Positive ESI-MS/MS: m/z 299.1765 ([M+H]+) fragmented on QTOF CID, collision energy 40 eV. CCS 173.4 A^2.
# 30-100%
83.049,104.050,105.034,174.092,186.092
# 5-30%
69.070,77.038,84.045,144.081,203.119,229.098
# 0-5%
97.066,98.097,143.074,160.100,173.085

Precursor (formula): C18H23N2O2+. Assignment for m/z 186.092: C12H12NO+. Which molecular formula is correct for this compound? C18H22N2O2. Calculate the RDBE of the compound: 9. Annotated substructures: amide, benzene ring. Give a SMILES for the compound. Cc1oc(-c2ccccc2)nc1CCNC(=O)C(C)C1CC1.
